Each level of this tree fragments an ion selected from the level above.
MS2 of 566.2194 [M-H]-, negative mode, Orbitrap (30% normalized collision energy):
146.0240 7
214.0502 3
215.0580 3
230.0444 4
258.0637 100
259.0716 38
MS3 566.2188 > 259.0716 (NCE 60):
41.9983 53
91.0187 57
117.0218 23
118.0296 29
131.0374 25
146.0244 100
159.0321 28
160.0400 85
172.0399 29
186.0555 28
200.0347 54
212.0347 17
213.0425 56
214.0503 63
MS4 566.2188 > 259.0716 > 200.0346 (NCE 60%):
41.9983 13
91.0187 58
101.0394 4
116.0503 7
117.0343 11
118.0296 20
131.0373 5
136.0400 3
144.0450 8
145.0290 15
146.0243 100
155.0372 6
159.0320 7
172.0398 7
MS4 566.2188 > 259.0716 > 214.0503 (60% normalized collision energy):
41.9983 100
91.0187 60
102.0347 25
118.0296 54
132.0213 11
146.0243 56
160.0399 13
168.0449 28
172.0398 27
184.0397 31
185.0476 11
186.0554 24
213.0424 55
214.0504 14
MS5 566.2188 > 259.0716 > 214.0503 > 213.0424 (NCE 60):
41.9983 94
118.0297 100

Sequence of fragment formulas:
C32H29FN5O4- -(C19H18FN3)-> C13H11N2O4- -(C2H5NO)-> C11H6NO3-
C32H29FN5O4- -(C19H18FN3)-> C13H11N2O4- -(CH3NO)-> C12H8NO3- -(H)-> C12H7NO3-
What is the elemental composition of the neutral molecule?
C32H30FN5O4
Q: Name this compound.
Mezigdomide
Give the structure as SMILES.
c12c(OCc3ccc(CN4CCN(c5ccc(C#N)cc5F)CC4)cc3)cccc1C(=O)N(C1CCC(=O)NC1=O)C2
